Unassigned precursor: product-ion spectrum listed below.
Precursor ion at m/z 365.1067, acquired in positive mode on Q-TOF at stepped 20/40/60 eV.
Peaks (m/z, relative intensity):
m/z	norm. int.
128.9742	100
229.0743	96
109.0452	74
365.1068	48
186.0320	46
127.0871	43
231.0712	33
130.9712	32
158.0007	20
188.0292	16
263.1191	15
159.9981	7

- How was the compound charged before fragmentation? [M+H]+
- Which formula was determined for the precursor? C18H19ClFN2O3+
- For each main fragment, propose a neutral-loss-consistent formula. 263.1191 C14H16FN2O2+, 229.0743 C10H14ClN2O2+, 186.0320 C8H9ClNO2+, 158.0007 C6H5ClNO2+, 128.9742 C5H2ClO2+, 127.0871 C6H11N2O+, 109.0452 C7H6F+
- Molecular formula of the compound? C18H18ClFN2O3
- Give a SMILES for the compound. c1(C(=O)N2CCCN(C(=O)Cc3cccc(F)c3)CC2)ccc(Cl)o1
